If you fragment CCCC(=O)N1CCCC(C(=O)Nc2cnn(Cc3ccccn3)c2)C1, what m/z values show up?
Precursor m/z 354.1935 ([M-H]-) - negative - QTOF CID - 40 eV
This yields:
81.034,12[C5H5O-] 108.021,100[C4H2N3O-] 112.077,5[C6H10NO-] 192.101,75 284.152,65[C15H18N5O-]
CCS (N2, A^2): 195.7
